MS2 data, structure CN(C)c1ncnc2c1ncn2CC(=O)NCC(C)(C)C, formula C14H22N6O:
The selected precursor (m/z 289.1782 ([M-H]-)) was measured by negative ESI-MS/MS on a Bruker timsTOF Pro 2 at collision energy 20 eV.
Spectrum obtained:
peaks <- data.frame(mz = c(132.044, 162.078, 176.094, 289.177),
  intensity = c(33, 14, 100, 9),
  ion = c(NA, "C7H8N5-", "C8H10N5-", "C14H21N6O-"))
CCS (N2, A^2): 176.1
